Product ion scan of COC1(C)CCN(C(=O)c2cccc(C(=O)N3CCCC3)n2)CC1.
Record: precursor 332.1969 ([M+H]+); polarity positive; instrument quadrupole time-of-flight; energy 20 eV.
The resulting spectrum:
mz <- c(81.0708, 220.1088, 232.1087, 300.1714, 332.1971)
intensity <- c(2, 41, 50, 100, 5)
annotation <- c("C6H9+", "C11H14N3O2+", "C12H14N3O2+", "C17H22N3O2+", "C18H26N3O3+")
CCS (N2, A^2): 182.7
